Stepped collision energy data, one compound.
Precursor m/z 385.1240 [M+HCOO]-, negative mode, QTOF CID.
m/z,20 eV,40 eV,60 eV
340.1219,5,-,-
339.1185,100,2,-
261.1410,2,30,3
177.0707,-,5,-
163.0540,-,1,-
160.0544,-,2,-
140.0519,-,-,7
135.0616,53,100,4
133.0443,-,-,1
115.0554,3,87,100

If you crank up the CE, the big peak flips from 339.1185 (C16H20FN2O3S-) to 115.0554 (C9H7-).
Assign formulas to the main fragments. 339.1185 C16H20FN2O3S-; 261.1410 C15H18FN2O-; 135.0616 C9H8F-; 115.0554 C9H7-. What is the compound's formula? C16H21FN2O3S. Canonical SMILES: CS(=O)(=O)N1CCCC(NC(=O)CC=Cc2ccccc2F)C1.
